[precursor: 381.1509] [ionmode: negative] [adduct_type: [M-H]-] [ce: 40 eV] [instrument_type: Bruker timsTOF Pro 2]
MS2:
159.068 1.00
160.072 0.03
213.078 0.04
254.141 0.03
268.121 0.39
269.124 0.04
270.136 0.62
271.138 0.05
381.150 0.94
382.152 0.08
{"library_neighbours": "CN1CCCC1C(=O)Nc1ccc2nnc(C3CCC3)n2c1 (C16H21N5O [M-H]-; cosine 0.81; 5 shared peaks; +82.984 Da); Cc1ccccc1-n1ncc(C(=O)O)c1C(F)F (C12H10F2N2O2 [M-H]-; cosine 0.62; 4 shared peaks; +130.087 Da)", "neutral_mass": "382.1576", "formula": "C19H22N6OS", "precursor_ion": "C19H21N6OS-", "smiles": "Cc1nc(CN2CCC(C(=O)Nc3ccc(-n4nccn4)cc3)CC2)cs1"}
